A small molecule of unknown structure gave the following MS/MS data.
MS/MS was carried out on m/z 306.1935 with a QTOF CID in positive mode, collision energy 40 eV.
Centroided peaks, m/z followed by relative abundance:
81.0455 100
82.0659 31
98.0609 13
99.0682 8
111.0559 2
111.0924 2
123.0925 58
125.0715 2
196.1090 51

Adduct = [M+H]+
Formula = C15H23N5O2
Smiles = CC(C)n1ccnc1CN1CC(O)C(Oc2cnn(C)c2)C1
